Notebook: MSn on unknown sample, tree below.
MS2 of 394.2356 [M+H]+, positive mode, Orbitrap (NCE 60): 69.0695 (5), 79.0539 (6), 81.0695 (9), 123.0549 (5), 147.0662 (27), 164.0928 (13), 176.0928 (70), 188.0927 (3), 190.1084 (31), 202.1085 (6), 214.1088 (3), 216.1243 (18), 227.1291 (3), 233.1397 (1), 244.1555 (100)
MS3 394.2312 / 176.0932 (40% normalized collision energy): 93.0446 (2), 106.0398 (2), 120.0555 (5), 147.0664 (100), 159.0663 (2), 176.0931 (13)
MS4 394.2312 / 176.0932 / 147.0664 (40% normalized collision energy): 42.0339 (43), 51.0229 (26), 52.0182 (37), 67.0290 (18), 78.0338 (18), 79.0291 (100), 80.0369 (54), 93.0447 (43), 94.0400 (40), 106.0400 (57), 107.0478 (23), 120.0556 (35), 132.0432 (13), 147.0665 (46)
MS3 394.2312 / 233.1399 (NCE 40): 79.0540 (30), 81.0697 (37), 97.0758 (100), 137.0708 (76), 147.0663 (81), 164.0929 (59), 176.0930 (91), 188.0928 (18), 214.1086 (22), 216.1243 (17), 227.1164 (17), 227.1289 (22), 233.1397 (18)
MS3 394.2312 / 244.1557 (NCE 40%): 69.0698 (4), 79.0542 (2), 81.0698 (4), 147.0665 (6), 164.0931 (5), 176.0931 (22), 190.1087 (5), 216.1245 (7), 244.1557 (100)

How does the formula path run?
C21H28N7O+, minus C13H18N2O gives C8H10N5+, minus CH3N gives C7H7N4+
C21H28N7O+, minus C8H10N2O gives C13H18N5+
FORMULA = C21H27N7O
SMILES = Cc1nc(N2CCC(COc3cc(C4CCC4)ncn3)CC2)c2cnn(C)c2n1
